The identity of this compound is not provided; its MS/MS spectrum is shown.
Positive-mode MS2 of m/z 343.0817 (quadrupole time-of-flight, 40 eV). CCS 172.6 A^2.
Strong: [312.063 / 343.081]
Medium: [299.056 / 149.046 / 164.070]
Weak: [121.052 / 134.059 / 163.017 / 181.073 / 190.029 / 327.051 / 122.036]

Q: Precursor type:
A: [M+H]+
Q: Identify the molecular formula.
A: C14H10F4N4O2
Q: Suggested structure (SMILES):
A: COCc1cc(Oc2ccc(F)c(C(F)(F)F)c2)n2ncnc2n1
